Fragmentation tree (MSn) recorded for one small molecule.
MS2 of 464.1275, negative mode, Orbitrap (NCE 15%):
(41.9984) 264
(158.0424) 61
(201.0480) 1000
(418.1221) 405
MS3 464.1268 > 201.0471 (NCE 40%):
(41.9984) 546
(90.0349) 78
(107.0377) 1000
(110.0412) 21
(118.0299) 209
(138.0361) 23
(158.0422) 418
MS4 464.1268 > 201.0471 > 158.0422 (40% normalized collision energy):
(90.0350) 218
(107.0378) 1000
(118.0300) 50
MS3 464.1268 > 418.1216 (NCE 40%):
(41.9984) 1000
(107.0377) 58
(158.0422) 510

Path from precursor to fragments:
C21H20F2N3O7- -(C10H14FNO6)-> C11H6FN2O- -(CHNO)-> C10H5FN-
C21H20F2N3O7- -(CH2O2)-> C20H18F2N3O5-
{"adduct": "[M+HCOO]-", "formula": "C20H19F2N3O5", "smiles": "O=C(Nc1ccc(OC(F)F)cc1)NC1CC(=O)N(c2ccc3c(c2)OCCO3)C1"}
